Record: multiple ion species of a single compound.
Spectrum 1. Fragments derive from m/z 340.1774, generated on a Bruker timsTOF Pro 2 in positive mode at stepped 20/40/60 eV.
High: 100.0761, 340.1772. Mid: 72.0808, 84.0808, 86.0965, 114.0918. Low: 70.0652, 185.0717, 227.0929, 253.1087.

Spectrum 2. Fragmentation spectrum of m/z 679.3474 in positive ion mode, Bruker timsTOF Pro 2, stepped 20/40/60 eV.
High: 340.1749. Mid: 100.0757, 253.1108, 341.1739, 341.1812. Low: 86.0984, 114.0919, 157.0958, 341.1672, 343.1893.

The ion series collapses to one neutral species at 339.1701 from 340.1774 as [M+H]+; 339.1701 from 679.3474 as [2M+H]+.
Formula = C18H21N5O2
Fragments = from the [2M+H]+ precursor, 340.1749 C18H22N5O2+; 114.0919 C6H12NO+; 100.0757 C5H10NO+
Smiles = c1ccnn1Cc1ccc(-c2nnc(C3CN(C)CC(C)O3)o2)cc1
